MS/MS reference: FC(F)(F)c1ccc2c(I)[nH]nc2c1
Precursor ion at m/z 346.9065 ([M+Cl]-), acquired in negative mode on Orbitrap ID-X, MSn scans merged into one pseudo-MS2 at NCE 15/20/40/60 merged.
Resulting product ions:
major: [126.905 [I-]; 183.017 [C8H2F3N2-]; 310.930 [C8H3F3IN2-]]
moderate: [163.011 [C8HF2N2-]; 184.025 [C8H3F3N2-]]
minor: [112.000; 115.030 [C7H3N2-]]
